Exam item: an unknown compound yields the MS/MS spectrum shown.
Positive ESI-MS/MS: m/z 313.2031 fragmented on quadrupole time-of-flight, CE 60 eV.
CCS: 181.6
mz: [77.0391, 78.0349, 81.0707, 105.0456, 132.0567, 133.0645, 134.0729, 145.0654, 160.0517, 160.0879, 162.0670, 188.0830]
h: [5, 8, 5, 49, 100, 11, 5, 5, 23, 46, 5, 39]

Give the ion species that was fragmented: [M+H]+. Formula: C18H24N4O. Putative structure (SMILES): CCn1ncc2cc(C(=O)N3CCC4(CCCC4)C3)c(C)nc21.
